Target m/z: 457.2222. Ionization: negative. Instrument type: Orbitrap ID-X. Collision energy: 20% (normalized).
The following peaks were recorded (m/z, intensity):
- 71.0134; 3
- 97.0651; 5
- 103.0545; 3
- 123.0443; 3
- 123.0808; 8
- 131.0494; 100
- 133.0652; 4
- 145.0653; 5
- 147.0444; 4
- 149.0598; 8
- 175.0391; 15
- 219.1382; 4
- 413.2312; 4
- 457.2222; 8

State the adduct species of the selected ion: [M-H]-
Formula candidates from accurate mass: C26H34O7 (-2.1 ppm), C14H32ClFN10O4 (+3.1 ppm), C13H32FN10O5P (+3.5 ppm); 75 CHNOPSFCl formulas within 5 ppm
Formula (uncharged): C26H34O7
Peak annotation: 413.2312 C25H33O5-, 219.1382 C14H19O2-, 175.0391 C10H7O3-, 149.0598 C9H9O2-, 145.0653 C10H9O-, 131.0494 C9H7O-, 123.0808 C8H11O-, 97.0651 C6H9O-
What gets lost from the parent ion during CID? CO2 (carbon dioxide) to 413.2312
Compound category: Lipids and lipid-like molecules > Fatty Acyls > Fatty acids and conjugates
Substructures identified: carboxylic acid, ester, methoxy, epoxide, prenyl
Any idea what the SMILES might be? COC1C(OC(=O)C=CC=CC=CC=CC(=O)O)CCC2(CO2)C1C1(C)OC1CC=C(C)C
Any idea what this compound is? fumagillin
The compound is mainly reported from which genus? Aspergillus
